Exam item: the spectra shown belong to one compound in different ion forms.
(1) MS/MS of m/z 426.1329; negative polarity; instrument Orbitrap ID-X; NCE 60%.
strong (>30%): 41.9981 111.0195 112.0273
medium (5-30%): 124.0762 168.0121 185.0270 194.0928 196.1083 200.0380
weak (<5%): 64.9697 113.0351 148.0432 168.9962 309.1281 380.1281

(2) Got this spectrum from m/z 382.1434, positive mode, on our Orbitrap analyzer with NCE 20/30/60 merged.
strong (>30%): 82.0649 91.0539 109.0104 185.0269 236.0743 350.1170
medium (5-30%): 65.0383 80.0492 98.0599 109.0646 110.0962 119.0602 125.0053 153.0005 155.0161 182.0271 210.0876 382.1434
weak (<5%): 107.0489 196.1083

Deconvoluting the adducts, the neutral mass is 381.1347 from 426.1329 as [M+HCOO]-; 381.1361 from 382.1434 as [M+H]+.
Predicted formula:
C17H23N3O5S
Major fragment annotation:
from the [M+HCOO]- precursor, 200.0380 C8H10NO3S-; 185.0270 C8H9O3S-; 112.0273 C4H4N2O2-; 111.0195 C4H3N2O2-; 41.9981 CNO-
Which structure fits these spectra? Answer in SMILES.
COCc1ccccc1S(=O)(=O)N1CCC(C2(C)NC(=O)NC2=O)CC1
